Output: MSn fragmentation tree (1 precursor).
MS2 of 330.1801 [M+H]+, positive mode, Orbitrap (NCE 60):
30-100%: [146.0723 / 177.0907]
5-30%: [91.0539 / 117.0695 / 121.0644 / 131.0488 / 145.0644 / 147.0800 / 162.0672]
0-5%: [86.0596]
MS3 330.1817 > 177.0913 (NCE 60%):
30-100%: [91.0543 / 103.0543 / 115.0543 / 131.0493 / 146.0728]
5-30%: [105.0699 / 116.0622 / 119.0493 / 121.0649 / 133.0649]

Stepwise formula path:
C18H24N3O3+ -(C7H11N3O)-> C11H13O2+
1. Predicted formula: C18H23N3O3
2. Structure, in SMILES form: C1(NC(=O)CCCn2cccn2)CCc2cc(OC)c(OC)cc21
